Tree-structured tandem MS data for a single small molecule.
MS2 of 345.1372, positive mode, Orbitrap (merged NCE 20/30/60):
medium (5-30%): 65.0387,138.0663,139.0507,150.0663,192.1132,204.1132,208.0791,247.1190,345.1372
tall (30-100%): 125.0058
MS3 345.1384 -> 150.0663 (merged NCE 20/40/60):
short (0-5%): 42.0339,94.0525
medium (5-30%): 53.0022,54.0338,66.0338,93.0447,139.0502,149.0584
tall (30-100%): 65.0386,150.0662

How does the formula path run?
C17H21N4O2S+ -(C10H13NOS)-> C7H8N3O+
Determine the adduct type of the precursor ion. [M+H]+. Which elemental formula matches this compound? C17H20N4O2S. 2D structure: Cc1ccc(C(=O)NC(C)C2CN(C(=O)c3ccc(C)s3)C2)nn1.
